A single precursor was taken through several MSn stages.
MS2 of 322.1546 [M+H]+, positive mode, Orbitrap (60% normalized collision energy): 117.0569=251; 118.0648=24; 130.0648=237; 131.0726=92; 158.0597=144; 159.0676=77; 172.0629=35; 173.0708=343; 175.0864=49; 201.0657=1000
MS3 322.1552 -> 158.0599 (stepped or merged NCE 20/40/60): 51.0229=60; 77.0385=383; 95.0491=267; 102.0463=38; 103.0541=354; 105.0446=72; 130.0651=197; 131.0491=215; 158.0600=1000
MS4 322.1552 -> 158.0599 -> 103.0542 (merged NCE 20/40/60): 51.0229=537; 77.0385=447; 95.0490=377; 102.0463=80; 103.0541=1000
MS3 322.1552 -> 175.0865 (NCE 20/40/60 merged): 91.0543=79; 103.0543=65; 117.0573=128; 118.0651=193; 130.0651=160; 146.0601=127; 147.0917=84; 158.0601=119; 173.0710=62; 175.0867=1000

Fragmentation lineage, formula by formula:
C19H20N3O2+ -(C9H12N2O)-> C10H8NO+ -(C2HNO)-> C8H7+
C19H20N3O2+ -(C9H9NO)-> C10H11N2O+
1. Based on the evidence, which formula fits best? C19H19N3O2
2. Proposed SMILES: O=C(NCCc1ccccc1)NCc1ccc(-c2ccco2)nc1
